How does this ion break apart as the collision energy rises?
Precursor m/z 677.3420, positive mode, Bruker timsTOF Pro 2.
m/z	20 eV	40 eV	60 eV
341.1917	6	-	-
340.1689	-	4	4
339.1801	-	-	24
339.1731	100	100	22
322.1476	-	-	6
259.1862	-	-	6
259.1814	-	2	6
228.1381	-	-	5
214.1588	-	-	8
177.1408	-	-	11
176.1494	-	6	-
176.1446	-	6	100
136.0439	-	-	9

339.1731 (C17H27N2O3S+) rules the low-energy spectrum, and 176.1446 (C12H18N+) rules the high-energy one.
{"adduct": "[2M+H]+", "fragments": "339.1731 C17H27N2O3S+; 176.1446 C12H18N+", "formula": "C17H26N2O3S", "smiles": "CC1(C)CN(C(=O)C(N)CCS(C)(=O)=O)CC1c1ccccc1"}
